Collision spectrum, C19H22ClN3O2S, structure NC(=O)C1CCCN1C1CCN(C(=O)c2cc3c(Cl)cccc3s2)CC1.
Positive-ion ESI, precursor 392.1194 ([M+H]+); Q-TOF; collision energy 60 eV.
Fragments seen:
mzs = [70.066, 110.097, 123.000, 132.004, 166.972, 180.987, 194.967];
intensities = [2.0, 15.0, 8.9, 2.4, 37.9, 2.1, 100.0];
ion = ["C4H8N+", "C7H12N+", "", "C8H4S+", "C8H4ClS+", "", "C9H4ClOS+"]
Collision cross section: 199.0
